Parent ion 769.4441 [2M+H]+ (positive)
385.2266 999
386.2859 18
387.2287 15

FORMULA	C18H32N4O3S
PRECURSOR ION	C36H65N8O6S2+
INSTRUMENT	Bruker timsTOF Pro 2
COLLISION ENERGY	20 eV
CCS	265.6
